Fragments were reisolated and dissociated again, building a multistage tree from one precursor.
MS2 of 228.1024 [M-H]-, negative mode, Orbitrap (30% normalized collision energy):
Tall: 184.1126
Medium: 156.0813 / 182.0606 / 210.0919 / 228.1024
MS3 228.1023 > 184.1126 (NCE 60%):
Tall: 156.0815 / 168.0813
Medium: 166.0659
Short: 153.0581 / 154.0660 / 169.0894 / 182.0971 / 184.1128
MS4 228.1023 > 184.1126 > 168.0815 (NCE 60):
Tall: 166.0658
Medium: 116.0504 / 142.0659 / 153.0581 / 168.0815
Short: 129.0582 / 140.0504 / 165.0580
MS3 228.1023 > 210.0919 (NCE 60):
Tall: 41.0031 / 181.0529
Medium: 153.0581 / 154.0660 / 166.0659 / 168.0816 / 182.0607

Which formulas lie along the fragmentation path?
C14H14NO2- -(CO2)-> C13H14N- -(CH4)-> C12H10N-
C14H14NO2- -(H2O)-> C14H12NO-
Formula: C14H15NO2
Smiles: O=C(O)CC1CCCc2c1[nH]c1ccccc21
